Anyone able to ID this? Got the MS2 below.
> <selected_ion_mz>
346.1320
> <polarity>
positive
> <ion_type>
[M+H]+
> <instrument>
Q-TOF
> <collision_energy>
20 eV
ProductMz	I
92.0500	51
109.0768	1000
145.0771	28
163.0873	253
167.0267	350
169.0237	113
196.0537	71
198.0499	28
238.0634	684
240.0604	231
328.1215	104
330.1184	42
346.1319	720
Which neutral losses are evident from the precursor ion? H2O (water) to 328.1215
Empirical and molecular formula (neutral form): C18H20ClN3O2
Propose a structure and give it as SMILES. c1c(C)c(C)cc(C(=O)NCCC(=O)NCc2ccccn2)c1Cl
